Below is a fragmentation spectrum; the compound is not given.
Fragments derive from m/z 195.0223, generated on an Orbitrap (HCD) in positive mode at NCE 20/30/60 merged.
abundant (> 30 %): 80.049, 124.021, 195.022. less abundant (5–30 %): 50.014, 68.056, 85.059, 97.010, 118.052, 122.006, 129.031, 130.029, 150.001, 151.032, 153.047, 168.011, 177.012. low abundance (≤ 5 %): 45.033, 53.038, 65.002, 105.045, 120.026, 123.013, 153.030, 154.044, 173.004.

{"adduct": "[M+H]+", "neutral_mass": "194.0150", "formula": "C8H6N2O2S", "rdbe": "7", "groups": "carboxylic acid, thiophene, pyrazole", "smiles": "O=C(O)c1ccc(-c2cn[nH]c2)s1"}
